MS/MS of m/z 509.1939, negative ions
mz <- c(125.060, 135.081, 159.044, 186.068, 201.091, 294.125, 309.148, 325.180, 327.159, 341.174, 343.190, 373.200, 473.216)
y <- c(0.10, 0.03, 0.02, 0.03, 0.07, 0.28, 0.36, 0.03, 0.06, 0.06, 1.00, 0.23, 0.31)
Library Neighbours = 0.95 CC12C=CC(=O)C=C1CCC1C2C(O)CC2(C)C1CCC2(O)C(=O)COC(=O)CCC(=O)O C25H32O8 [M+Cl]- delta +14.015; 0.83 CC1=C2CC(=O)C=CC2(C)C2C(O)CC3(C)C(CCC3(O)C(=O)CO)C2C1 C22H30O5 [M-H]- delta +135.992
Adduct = [M+Cl]-
Formula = C26H34O8
Neutral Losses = ClH (hydrogen chloride) to 473.216
Class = Pregnane steroids
Groups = carboxylic acid, ester, ketone, alcohol, steroid-type tetracycle
Smiles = C1(C)CC2C(C(O)CC3(C)C2CCC3(O)C(=O)COC(=O)CCC(=O)O)C2(C)C=CC(=O)C=C12
Name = Methylprednisolone hemisuccinate
Instrument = Orbitrap ID-X, MSn scans merged into one pseudo-MS2
Collision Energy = stepped or merged NCE 15/20/40/60
